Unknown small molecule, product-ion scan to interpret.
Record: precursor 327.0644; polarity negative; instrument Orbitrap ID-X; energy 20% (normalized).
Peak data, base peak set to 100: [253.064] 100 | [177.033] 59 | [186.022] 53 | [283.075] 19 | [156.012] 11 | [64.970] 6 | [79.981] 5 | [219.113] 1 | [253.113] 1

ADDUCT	[M-H]-
NEUTRAL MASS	328.0729
PRECURSOR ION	C13H15N2O6S-
FRAGMENTS	253.064 C11H13N2O3S-; 186.022 C7H8NO3S-; 177.033 C5H9N2O3S-
FORMULA	C13H16N2O6S
RDBE	7
GROUPS	carboxylic acid; lactam; methoxy; sulfonamide; benzene ring
SMILES	COc1ccc(S(=O)(=O)NC2CC(=O)N(C)C2)cc1C(=O)O
NAME	2-methoxy-5-[(1-methyl-5-oxopyrrolidin-3-yl)sulfamoyl]benzoic acid
